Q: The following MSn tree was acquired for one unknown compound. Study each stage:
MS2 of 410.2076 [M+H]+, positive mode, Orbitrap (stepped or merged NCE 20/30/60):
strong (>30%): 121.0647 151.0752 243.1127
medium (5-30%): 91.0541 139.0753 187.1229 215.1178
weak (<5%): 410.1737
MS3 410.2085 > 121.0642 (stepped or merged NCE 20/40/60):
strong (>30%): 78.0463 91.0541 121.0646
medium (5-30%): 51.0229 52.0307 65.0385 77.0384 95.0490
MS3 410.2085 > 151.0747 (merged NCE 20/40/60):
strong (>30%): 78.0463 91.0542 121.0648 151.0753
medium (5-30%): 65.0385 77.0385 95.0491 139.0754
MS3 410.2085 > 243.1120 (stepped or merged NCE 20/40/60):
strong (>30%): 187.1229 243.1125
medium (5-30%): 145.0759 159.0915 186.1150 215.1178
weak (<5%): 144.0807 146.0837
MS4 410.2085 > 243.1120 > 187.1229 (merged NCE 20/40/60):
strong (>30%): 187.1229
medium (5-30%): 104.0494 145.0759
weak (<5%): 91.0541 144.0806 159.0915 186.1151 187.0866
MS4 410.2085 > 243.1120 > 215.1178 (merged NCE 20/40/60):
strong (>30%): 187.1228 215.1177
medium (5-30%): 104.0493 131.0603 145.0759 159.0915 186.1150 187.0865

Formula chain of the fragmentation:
C23H28N3O4+ -(C15H19N3O3)-> C8H9O+
C23H28N3O4+ -(C14H17N3O2)-> C9H11O2+
C23H28N3O4+ -(C9H13NO2)-> C14H15N2O2+ -(C2O2)-> C12H15N2+
C23H28N3O4+ -(C9H13NO2)-> C14H15N2O2+ -(CO)-> C13H15N2O+
Question: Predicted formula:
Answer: C23H27N3O4
Question: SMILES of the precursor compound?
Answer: COc1ccc(CNC(=O)c2ccc3c(c2)N(C)C(=O)C2CCCCN32)c(OC)c1
Question: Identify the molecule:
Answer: N-[(2,4-DIMETHOXYPHENYL)METHYL]-5-METHYL-6-OXO-5H,6H,6AH,7H,8H,9H,10H-PYRIDO[1,2-A]QUINOXALINE-3-CARBOXAMIDE
